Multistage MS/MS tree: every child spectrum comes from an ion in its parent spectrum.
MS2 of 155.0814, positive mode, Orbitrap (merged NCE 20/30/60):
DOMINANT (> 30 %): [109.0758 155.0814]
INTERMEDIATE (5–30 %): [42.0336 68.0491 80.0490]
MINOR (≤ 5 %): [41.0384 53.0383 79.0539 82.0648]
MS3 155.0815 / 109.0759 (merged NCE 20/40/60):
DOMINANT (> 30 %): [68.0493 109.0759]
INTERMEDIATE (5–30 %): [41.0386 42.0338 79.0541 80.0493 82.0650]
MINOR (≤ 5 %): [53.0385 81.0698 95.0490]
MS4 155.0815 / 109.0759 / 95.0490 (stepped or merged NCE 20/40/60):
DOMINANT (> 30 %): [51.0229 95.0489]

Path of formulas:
C7H11N2O2+, minus CH2O2 gives C6H9N2+
Precursor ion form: [M+H]+. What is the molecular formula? C7H10N2O2. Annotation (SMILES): Cc1cc(C)n(CC(=O)O)n1.
